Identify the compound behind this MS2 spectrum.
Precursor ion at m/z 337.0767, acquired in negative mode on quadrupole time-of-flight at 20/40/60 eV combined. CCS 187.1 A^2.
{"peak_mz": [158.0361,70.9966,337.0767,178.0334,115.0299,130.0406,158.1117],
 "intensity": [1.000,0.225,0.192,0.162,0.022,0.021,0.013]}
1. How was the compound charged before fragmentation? [M-H]-
2. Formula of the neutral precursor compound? C17H14N4O2S
3. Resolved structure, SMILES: Cc1ccc(-c2nc(C)c(C(=O)Nc3ccc4c[nH]nc4c3)s2)o1
